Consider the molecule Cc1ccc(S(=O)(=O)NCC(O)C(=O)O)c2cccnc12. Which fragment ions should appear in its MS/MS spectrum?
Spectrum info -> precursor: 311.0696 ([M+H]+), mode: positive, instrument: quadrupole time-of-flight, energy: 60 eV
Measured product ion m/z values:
115.055/0.058 116.049/0.022 117.057/0.076 141.057/0.044 142.066/0.449 143.073/1.000
CCS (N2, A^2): 165.7
